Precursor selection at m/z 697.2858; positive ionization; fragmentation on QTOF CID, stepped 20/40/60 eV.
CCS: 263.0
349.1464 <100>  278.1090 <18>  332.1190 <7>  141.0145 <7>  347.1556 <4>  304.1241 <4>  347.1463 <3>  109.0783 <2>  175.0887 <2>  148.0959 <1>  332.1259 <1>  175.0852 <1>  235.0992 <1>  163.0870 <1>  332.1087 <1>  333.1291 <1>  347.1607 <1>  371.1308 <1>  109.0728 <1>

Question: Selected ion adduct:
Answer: [2M+H]+
Question: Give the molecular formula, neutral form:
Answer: C17H18F2N4O2
Question: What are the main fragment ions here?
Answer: 141.0145 C7H3F2O+
Question: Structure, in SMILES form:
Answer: Cc1c(C2CN(C(=O)c3c(F)cccc3F)CC2C(N)=O)cnn1C
